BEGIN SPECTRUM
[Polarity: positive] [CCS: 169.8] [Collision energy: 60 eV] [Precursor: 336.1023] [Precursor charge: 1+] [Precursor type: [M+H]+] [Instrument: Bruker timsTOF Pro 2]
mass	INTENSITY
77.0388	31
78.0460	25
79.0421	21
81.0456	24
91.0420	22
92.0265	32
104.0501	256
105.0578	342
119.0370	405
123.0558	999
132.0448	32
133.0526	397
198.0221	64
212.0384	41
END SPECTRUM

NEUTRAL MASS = 335.0940
PRECURSOR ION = C15H18N3O4S+
FRAGMENTS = 133.0526 C8H7NO+; 123.0558 C6H7N2O+; 105.0578 C7H7N+
DIAGNOSTIC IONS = 77.0388 = phenyl
FORMULA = C15H17N3O4S
RDBE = 9
GROUPS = amide, benzene ring, pyrazole
SMILES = Cc1cc(C(=O)N2CCOc3ccc(S(C)(=O)=O)cc32)n(C)n1
